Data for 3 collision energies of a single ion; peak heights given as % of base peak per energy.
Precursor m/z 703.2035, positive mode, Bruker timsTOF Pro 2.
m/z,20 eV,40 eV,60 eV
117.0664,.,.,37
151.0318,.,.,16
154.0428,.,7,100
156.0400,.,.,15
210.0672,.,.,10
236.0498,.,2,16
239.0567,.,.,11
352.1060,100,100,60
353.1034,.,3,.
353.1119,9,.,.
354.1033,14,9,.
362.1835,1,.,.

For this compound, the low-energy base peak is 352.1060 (C16H19ClN3O4+) and the high-energy base peak is 154.0428 (C8H9ClN+).
ADDUCT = [2M+H]+
FORMULA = C16H18ClN3O4
SMILES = CN1C(=O)CC(C(=O)NCC2COC(=O)N2)C1c1cccc(Cl)c1
